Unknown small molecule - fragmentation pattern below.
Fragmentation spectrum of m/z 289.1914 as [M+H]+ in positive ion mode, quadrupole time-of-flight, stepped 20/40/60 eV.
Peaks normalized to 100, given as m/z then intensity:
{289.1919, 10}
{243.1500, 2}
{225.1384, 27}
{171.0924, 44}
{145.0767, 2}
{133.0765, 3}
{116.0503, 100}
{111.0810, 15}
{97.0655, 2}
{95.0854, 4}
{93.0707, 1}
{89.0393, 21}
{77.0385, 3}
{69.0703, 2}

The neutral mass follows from [M+H]+ as 289.1914 - 1.0073 = 288.1841 Da.
Candidates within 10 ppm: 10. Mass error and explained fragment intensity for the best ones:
C17H24N2O2 +1.2 ppm, 88%
C7H22F2N8O2 +2.6 ppm, 21%
C15H29O3P -4.5 ppm, 10%
C10H21FN8O +6.6 ppm, 44%
The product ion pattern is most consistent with C17H24N2O2 (mass error +1.2 ppm, RDBE 7).
Here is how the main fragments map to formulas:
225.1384 C15H17N2+, loss of C2H8O2
171.0924 C11H11N2+, loss of C6H14O2
116.0503 C8H6N+, loss of C9H19NO2
111.0810 C7H11O+, loss of C10H14N2O
89.0393 C7H5+, loss of C10H20N2O2
The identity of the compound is CCOC1CC(O)(CNCc2ccc(C#N)cc2)C1(C)C, formula C17H24N2O2.
